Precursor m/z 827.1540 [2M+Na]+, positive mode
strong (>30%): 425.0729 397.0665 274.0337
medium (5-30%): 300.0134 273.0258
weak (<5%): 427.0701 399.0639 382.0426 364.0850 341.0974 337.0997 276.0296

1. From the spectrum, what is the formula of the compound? C18H18N4O3S2
2. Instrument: Bruker timsTOF Pro 2
3. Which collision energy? 40 eV
4. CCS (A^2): 259.7
